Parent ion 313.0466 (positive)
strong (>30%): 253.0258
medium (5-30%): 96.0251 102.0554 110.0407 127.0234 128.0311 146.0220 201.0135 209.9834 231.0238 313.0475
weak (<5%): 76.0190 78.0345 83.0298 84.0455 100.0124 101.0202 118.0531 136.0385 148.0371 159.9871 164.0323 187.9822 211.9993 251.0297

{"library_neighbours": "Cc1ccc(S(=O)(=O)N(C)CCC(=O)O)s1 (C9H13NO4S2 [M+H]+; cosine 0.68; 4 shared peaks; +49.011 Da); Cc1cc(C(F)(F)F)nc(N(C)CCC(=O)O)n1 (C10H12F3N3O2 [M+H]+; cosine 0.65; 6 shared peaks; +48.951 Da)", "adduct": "[M+H]+", "formula": "C10H11F3N2O4S", "neutral_losses": "C2H4O2 (acetic acid) to 253.0258", "rdbe": "5", "name": "3-[N-methyl-2-(trifluoromethyl)pyridine-3-sulfonamido]propanoic acid", "smiles": "CN(CCC(=O)O)S(=O)(=O)c1cccnc1C(F)(F)F", "instrument": "Bruker timsTOF Pro 2", "collision_energy": "20/40/60 eV combined", "ccs": "153.0"}
